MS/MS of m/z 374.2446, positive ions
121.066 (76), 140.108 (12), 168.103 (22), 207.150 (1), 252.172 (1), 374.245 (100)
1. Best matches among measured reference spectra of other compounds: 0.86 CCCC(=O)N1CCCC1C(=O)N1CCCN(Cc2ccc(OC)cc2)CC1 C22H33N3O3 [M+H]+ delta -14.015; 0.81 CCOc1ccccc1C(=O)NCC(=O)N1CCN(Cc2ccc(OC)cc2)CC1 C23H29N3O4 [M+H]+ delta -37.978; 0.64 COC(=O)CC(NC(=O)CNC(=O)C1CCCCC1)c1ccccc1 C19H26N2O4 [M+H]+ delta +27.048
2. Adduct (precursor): [M+H]+
3. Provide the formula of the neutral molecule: C21H31N3O3
4. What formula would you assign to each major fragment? 168.103 C9H14NO2+; 140.108 C8H14NO+; 121.066 C8H9O+
5. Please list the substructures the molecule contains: amide; methoxy; tertiary amine; benzene ring; piperazine; pyrrolidine
6. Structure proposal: COc1ccc(CN2CCN(C(=O)C3CCCN3C(=O)C(C)C)CC2)cc1
7. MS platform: Bruker timsTOF Pro 2
8. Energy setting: 20 eV
9. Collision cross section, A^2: 188.8
